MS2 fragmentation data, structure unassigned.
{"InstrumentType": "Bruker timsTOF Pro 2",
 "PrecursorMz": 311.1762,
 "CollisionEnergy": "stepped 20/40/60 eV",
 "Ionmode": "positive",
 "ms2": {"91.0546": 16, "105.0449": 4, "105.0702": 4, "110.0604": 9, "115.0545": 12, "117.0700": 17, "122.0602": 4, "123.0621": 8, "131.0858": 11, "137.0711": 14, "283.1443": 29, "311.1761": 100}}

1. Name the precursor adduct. [M+H]+
2. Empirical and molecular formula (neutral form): C19H22N2O2
3. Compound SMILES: COc1cc(CNC(=O)C2(Cc3ccccc3)CCC2)ccn1
